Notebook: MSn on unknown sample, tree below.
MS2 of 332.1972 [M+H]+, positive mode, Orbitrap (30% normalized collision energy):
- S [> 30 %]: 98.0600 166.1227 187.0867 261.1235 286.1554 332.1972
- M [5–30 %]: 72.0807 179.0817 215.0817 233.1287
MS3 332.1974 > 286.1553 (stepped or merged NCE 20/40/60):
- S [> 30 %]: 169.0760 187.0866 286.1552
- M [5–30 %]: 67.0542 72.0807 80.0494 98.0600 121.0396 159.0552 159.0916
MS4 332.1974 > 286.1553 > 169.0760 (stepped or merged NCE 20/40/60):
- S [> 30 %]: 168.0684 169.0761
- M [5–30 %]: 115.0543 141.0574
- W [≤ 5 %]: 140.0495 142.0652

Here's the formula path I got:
C18H26N3O3+ -(C2H6O)-> C16H20N3O2+ -(C5H11NO2)-> C11H9N2+
Question: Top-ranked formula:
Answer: C18H25N3O3
Question: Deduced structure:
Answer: CCOC(=O)c1cccnc1N1CCC(C(=O)N2CCCC2)CC1
